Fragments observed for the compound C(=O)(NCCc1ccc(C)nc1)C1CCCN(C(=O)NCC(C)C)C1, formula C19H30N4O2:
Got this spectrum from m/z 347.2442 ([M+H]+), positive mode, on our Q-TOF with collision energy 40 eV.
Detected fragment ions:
S over 30%: 84.081 [C5H10N+]; 163.087 [C9H11N2O+]; 137.108 [C8H13N2+]; 120.081 [C8H10N+]; 112.076 [C6H10NO+]; 248.176 [C14H22N3O+]
M 5 to 30%: 219.150 [C13H19N2O+]; 274.156 [C15H20N3O2+]
